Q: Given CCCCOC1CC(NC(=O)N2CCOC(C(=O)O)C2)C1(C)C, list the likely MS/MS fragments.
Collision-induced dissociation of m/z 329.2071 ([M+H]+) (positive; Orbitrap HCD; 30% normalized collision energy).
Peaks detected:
{81.070, 28}
{86.060, 40}
{98.096, 39}
{124.075, 10}
{129.065, 3}
{130.050, 47}
{132.065, 100}
{175.071, 2}
{176.055, 6}
{255.134, 7}
